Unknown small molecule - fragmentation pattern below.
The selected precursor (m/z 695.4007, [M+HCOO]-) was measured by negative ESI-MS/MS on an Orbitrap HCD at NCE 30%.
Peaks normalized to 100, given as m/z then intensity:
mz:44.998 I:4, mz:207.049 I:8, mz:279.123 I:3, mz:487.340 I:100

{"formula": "C36H58O10", "name": "Pedunculoside", "smiles": "CC1CCC2(C(=O)OC3OC(CO)C(O)C(O)C3O)CCC3(C)C(=CCC4C5(C)CCC(O)C(C)(CO)C5CCC43C)C2C1(C)O", "reported_from": "Ilex rotunda, Rubus ellipticus, Rubus crataegifolius, Ilex taubertiana, among others"}
